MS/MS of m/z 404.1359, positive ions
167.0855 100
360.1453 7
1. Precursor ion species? [M+H]+
2. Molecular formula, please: C21H17N5O4
3. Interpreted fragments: 360.1453 C20H18N5O2+, 167.0855 C13H11+
4. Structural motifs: carboxylic acid, carbamate, benzene ring, imidazole, pyrimidine
5. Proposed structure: O=C(O)Cn1cnc2c(NC(=O)OC(c3ccccc3)c3ccccc3)ncnc21
6. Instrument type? Orbitrap ID-X
7. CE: NCE 15
